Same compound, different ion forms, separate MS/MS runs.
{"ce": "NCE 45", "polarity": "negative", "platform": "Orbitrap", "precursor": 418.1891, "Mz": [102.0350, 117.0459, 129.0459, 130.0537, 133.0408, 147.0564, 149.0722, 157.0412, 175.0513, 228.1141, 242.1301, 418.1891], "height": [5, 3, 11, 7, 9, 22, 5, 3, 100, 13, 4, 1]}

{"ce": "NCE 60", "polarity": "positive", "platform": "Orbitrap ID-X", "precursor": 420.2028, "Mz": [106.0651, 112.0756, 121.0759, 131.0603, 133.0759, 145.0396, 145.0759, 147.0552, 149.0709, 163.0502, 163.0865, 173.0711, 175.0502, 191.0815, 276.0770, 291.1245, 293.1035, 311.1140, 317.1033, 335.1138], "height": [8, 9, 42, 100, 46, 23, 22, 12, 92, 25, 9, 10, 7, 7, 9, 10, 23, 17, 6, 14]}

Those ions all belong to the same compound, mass 419.1964 from 418.1891 as [M-H]-, 419.1955 from 420.2028 as [M+H]+.
1. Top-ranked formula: C23H25N5O3
2. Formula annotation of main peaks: from the [M+H]+ precursor, 163.0502 C8H7N2O2+, 149.0709 C8H9N2O+, 133.0759 C8H9N2+, 131.0603 C8H7N2+, 121.0759 C7H9N2+
3. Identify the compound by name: N-(4-ACETAMIDOPHENYL)-2-[3-(PIPERIDINE-1-CARBONYL)-1H-INDAZOL-1-YL]ACETAMIDE
4. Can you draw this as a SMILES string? CC(=O)Nc1ccc(NC(=O)Cn2nc(C(=O)N3CCCCC3)c3ccccc32)cc1
